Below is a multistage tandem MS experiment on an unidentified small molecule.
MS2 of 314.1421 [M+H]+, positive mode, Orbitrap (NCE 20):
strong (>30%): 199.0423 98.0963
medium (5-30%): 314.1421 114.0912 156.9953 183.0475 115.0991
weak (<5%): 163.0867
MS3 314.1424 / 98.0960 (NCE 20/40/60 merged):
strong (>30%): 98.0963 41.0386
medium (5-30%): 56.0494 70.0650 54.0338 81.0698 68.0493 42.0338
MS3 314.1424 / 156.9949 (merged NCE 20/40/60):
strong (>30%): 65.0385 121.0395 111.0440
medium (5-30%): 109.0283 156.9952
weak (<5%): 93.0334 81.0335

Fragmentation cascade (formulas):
C15H24NO4S+, minus C9H12O4S gives C6H12N+
C15H24NO4S+, minus C9H19NO gives C6H5O3S+
Which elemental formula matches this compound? C15H23NO4S
Give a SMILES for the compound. CCCOc1ccc(S(=O)(=O)N2CC(C)OC(C)C2)cc1
Annotated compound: 2,6-dimethyl-4-[(4-propoxyphenyl)sulfonyl]morpholine
